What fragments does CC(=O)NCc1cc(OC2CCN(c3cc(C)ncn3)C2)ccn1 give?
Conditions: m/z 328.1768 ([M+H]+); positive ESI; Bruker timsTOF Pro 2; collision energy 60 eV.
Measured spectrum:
93.045 (245, C5H5N2+), 95.061 (86, C5H7N2+), 108.045 (999, C6H6NO+), 119.061 (114, C7H7N2+), 122.072 (781, C6H8N3+), 125.071 (368, C6H9N2O+), 134.072 (216, C7H8N3+), 135.093 (121, C8H11N2+), 145.076 (165, C9H9N2+), 146.073 (114, C8H8N3+), 147.079 (271, C10H11O+), 162.103 (893, C9H12N3+)
CCS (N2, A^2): 166.7
